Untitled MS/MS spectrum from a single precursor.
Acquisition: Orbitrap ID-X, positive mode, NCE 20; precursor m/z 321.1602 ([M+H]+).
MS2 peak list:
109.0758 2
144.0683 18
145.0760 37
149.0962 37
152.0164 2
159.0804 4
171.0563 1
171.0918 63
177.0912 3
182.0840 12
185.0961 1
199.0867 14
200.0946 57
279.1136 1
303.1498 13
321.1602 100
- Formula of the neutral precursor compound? C20H20N2O2
- Groups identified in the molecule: amide, benzene ring, pyridine
- Any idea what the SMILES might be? Cc1ccc(OC(C)C(=O)Nc2cccc3cccnc23)c(C)c1
